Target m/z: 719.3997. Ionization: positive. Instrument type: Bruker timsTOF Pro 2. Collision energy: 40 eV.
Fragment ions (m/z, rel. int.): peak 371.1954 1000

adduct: [2M+Na]+
formula: C19H28N2O4
